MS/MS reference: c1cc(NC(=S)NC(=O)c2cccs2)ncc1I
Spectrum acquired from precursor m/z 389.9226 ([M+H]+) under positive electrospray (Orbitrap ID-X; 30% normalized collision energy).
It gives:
m/z=110.9894 height=0.134 id=C5H3OS+, m/z=128.0160 height=0.091 id=C5H6NOS+, m/z=262.9131 height=1.000 id=C6H4IN2S+
